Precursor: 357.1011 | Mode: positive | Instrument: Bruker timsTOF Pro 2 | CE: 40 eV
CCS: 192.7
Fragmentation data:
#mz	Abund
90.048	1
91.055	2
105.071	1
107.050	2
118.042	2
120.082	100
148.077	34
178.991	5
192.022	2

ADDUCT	[M+H]+
NEUTRAL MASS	356.0928
PRECURSOR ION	C19H18ClN2O3+
FRAGMENTS	178.991 C9H4ClO2+; 148.077 C9H10NO+; 120.082 C8H10N+
DIAGNOSTIC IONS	91.055 = benzyl/tropylium
FORMULA	C19H17ClN2O3
RDBE	12
GROUPS	amide, benzene ring, furan, aryl chloride
SMILES	CNC(=O)c1ccc(CN(C)C(=O)c2cc3cc(Cl)ccc3o2)cc1
